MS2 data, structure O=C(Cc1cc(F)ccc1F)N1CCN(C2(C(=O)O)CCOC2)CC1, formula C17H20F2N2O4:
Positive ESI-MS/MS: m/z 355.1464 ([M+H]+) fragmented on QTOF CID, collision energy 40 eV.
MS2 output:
[[83.0606,3] C4H7N2+; [84.0684,12] C4H8N2+; [85.0758,6] C4H9N2+; [87.0917,12] C4H11N2+; [99.0919,4] C5H11N2+; [111.0919,5] C6H11N2+; [112.0761,7] C6H10NO+; [127.0355,79] C7H5F2+; [127.0868,7] C6H11N2O+; [137.1070,4] C8H13N2+; [153.0519,3]; [154.1104,6] C8H14N2O+; [155.1183,100] C8H15N2O+; [158.0814,11] C7H12NO3+; [198.0731,7] C10H10F2NO+; [201.1236,27] C9H17N2O3+; [224.0891,30] C12H12F2NO+; [266.0985,6] C14H14F2NO2+; [281.1092,4] C14H15F2N2O2+; [309.1409,30] C16H19F2N2O2+]
